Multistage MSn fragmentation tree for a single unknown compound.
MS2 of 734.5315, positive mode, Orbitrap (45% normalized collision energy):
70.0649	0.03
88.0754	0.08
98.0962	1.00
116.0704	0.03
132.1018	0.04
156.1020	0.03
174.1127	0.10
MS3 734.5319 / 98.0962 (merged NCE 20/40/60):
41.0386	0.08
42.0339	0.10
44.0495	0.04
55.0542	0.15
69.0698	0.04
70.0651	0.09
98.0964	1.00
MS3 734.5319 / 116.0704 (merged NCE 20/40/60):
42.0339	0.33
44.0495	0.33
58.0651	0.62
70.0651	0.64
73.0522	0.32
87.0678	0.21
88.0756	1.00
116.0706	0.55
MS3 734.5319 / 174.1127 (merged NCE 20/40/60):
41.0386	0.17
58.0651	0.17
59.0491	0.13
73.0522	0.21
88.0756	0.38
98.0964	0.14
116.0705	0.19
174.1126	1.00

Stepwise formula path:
C41H72N3O8+, minus C35H60N2O8 gives C6H12N+
C41H72N3O8+, minus C36H62N2O6 gives C5H10NO2+
C41H72N3O8+, minus C33H56N2O5 gives C8H16NO3+
adduct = [M+H]+
formula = C41H71N3O8
class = Organooxygen compounds
smiles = C1(OC2C(CCN3CCCCC3)CC(C)C(=O)C=CC(C)=CC(CN3CCCCC3)C(CC)OC(=O)CC(O)C2C)OC(C)C(O)C(N(C)C)C1O
name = Tildipirosin
